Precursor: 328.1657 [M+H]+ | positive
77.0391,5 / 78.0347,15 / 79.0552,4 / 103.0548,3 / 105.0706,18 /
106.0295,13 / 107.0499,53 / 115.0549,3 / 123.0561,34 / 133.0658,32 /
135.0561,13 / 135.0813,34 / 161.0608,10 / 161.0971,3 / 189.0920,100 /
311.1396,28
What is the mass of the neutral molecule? 327.1583
Which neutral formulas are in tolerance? C18H21N3O3 (+0.4 ppm), C13H21F4N3O2 (+4.4 ppm), C13H30ClN3S2 (+4.5 ppm), C18H21F4N (-7.9 ppm), C13H27F2N3S2 (-9.2 ppm); 37 CHNOPSFCl formulas within 10 ppm
What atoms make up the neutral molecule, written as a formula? C18H21N3O3
Peaks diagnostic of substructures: 107.0499 = hydroxybenzyl, 77.0391 = phenyl
Suggested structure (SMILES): CCOc1ccc(CC(CNC(=O)c2ccccn2)C(N)=O)cc1
MS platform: Bruker timsTOF Pro 2
CE: 20/40/60 eV combined
CCS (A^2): 179.9
